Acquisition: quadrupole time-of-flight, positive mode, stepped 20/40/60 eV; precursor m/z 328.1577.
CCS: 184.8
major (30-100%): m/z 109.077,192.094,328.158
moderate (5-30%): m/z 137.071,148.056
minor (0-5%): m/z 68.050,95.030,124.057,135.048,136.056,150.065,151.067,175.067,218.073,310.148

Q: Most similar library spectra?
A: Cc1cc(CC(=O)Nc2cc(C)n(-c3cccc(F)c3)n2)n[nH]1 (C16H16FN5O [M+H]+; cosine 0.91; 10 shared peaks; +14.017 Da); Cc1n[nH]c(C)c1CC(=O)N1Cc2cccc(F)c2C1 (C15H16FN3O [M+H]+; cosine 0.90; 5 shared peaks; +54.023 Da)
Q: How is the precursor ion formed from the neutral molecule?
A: [M+H]+
Q: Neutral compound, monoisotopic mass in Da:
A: 327.1495
Q: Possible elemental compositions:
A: C11H26ClN5O2S (+2.6 ppm), C17H18FN5O (+2.7 ppm), C18H27Cl2N (-5.0 ppm), C12H27ClN3O3P (+7.8 ppm), C12H21N7O2S (+8.2 ppm); 35 CHNOPSFCl formulas within 10 ppm
Q: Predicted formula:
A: C17H18FN5O
Q: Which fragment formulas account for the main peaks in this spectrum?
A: 192.094 C10H11FN3+; 150.065 C7H8N3O+; 137.071 C7H9N2O+
Q: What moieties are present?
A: amide, benzene ring, pyrazole, aryl fluoride
Q: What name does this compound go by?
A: 2-(3,5-dimethyl-1H-pyrazol-4-yl)-N-[1-(3-fluorophenyl)-5-methyl-1H-pyrazol-3-yl]acetamide
Q: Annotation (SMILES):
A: Cc1n[nH]c(C)c1CC(=O)Nc1cc(C)n(-c2cccc(F)c2)n1
